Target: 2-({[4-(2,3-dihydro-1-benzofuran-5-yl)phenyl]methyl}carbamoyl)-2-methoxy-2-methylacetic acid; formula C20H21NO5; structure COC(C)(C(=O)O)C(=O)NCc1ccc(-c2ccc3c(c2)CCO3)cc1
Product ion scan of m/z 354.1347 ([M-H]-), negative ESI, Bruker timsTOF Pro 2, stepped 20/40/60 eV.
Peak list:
86.024=38 C3H4NO2-,195.082=747 C14H11O-,221.082=29 C12H13O4-,222.101=22,224.106=33,250.089=37 C16H12NO2-,266.121=66 C17H16NO2-,276.117=31 C19H16O2-,294.113=999 C18H16NO3-,294.123=170,310.148=420 C19H20NO3-
